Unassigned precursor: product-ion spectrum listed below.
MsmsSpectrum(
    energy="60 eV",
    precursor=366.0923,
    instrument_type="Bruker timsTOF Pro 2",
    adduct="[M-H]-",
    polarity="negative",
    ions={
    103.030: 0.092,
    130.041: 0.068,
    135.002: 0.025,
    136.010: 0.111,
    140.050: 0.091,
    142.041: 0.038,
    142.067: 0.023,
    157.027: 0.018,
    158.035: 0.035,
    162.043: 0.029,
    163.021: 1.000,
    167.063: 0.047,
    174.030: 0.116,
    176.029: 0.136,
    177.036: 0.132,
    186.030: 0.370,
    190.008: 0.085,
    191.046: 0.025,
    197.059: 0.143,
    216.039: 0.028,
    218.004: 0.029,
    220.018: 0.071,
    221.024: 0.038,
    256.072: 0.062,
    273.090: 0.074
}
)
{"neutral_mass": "367.0991", "precursor_ion": "C19H16N3O3S-", "fragments": "186.030 C9H4N3O2-; 176.029 C8H6N3S-; 174.030 C8H4N3O2-", "formula": "C19H17N3O3S", "rdbe": "13", "groups": "ester, methoxy, thioether, benzene ring, pyridine, pyrimidine", "smiles": "COC(=O)c1cc(C)nc2nc(SCC=Cc3ccccc3)[nH]c(=O)c12", "name": "methyl 7-methyl-4-oxo-2-[(3-phenylprop-2-en-1-yl)sulfanyl]-3H,4H-pyrido[2,3-d]pyrimidine-5-carboxylate"}
